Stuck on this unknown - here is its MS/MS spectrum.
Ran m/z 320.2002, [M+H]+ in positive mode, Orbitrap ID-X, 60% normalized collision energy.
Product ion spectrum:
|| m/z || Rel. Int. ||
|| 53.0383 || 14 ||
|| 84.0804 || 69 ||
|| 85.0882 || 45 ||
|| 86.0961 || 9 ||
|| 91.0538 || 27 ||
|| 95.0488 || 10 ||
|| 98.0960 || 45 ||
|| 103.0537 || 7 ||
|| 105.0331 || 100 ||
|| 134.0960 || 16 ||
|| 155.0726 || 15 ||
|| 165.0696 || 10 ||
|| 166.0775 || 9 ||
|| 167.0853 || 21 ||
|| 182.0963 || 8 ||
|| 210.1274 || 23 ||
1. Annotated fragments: 210.1274 C15H16N+, 167.0853 C13H11+, 134.0960 C9H12N+, 105.0331 C7H5O+, 98.0960 C6H12N+, 91.0538 C7H7+, 85.0882 C5H11N+, 84.0804 C5H10N+
2. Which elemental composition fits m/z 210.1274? C15H16N+
3. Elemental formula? C22H25NO
4. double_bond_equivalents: 11
5. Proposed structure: OC(CC#CCN1CCCCC1)(c1ccccc1)c1ccccc1
